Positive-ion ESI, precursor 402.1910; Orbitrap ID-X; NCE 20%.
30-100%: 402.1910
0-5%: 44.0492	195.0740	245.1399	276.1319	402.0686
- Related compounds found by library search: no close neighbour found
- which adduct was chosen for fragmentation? [M+H]+
- What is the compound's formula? C18H23F4N5O
- Interpreted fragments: 245.1399 C13H17N4O+
- Resolved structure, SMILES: CCc1ncnc(N2CC3CN(C4CCN(CC(F)(F)F)C4=O)CC3C2)c1F
